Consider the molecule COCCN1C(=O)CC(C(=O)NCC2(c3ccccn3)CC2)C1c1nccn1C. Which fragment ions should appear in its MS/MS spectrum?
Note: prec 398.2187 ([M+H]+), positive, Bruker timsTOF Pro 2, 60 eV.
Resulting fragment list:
m/z,relative abundance
80.049,7
83.061,17
107.061,6
110.023,8
112.076,13
117.058,100
119.061,22
121.077,73
130.064,7
132.081,81
136.086,11
147.056,10
147.078,5
149.072,17
162.103,8
168.065,31
175.087,6
190.097,15
192.076,6
192.113,8
